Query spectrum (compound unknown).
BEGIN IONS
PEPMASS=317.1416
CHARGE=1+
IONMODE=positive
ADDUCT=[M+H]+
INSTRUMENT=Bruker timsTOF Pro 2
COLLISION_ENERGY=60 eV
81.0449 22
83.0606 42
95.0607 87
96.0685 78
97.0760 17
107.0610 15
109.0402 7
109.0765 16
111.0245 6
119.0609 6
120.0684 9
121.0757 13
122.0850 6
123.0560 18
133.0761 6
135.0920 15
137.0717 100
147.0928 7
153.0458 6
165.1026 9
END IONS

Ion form [M+H]+; neutral M computed as 317.1416 - 1.0073 = 316.1343.
formula_candidates=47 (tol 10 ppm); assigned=C16H17FN4O2; error=+2.4 ppm; rdbe=10
Fragment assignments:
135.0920 C8H11N2+, loss of C8H7FN2O2
121.0757 C7H9N2+, loss of C9H9FN2O2
120.0684 C7H8N2+, loss of C9H10FN2O2
109.0765 C6H9N2+, loss of C10H9FN2O2
97.0760 C5H9N2+, loss of C11H9FN2O2
96.0685 C5H8N2+, loss of C11H10FN2O2
95.0607 C5H7N2+, loss of C11H11FN2O2
83.0606 C4H7N2+, loss of C12H11FN2O2
81.0449 C4H5N2+, loss of C12H13FN2O2
Interpreted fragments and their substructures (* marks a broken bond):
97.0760 *C(*)c1nccn1C
96.0685 *C(*)c1nccn1C
95.0607 *C(*)c1nccn1C
83.0606 *c1nccn1C
Best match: 5-fluoro-N-[(2S,3S)-2-(1-methyl-1H-imidazol-2-yl)oxan-3-yl]-1,3-benzoxazol-2-amine (C16H17FN4O2), SMILES Cn1ccnc1C1OCCCC1Nc1nc2cc(F)ccc2o1
